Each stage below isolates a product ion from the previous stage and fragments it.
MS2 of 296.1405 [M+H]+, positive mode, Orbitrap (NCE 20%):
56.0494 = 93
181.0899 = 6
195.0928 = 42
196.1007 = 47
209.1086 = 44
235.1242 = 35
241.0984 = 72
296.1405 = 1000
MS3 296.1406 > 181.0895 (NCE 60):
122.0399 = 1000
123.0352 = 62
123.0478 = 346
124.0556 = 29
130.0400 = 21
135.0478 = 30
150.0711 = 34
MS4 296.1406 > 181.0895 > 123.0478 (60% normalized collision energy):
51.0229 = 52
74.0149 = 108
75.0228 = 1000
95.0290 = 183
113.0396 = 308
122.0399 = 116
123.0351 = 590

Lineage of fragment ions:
C14H19FN3O3+ -(C4H7N2O2)-> C10H12FNO+ -(C3H6O)-> C7H6FN+
Deduce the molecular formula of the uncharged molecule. C14H18FN3O3. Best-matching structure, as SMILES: C1COCCN1c1ccc(N2CC(CN)OC2=O)cc1F.
